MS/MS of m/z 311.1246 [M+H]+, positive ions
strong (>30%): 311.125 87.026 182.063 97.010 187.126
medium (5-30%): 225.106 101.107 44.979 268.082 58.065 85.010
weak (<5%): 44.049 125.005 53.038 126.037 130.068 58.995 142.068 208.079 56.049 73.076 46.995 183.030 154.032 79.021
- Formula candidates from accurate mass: C15H22N2OS2 (-0.1 ppm), C17H17F3O2 (-2.4 ppm), C12H20F2N2O3S (+3.4 ppm), C8H19FN8S2 (+4.9 ppm); 23 CHNOPSFCl formulas within 5 ppm
- Provide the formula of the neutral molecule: C15H22N2OS2
- Key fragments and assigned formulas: 225.106 C11H17N2OS+; 187.126 C9H19N2S+; 182.063 C9H12NOS+; 97.010 C5H5S+; 87.026 C4H7S+
- Groups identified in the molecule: amide; tertiary amine; thioether; thiophene
- SMILES: c1(CC(=O)N2CCCN(C3CCSC3)CC2)ccsc1
- Instrument: Orbitrap ID-X, MSn scans merged into one pseudo-MS2
- Energy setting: NCE 20/30/40/60 merged
